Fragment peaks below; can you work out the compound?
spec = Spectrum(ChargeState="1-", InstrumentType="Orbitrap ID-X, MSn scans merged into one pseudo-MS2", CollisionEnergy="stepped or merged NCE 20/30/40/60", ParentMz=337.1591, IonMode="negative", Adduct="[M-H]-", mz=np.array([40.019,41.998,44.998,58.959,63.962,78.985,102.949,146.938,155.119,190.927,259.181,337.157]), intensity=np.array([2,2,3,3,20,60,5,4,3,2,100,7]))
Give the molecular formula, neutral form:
C17H26N2O3S
Proposed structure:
CC(NC(=O)CN(C1CCCCC1)S(C)(=O)=O)c1ccccc1
